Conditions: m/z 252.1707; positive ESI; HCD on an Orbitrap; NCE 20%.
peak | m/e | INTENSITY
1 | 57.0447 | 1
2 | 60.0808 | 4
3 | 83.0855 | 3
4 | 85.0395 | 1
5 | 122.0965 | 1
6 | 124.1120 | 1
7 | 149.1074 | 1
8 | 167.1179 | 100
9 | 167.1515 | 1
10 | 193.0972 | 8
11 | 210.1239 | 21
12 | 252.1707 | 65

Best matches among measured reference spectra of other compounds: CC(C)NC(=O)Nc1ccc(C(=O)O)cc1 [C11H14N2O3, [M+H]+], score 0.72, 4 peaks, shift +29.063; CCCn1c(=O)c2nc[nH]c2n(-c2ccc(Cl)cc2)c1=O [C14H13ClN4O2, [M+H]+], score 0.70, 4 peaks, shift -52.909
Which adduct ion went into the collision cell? [M+H]+
Formulas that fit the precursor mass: C13H21N3O2 (+0.2 ppm), C8H22ClN7 (+3.6 ppm), C10H22FN3O3 (-4.4 ppm)
Top-ranked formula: C13H21N3O2
Candidate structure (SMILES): CC(C)NC(=O)Nc1cc(C2(C)CCCC2)on1
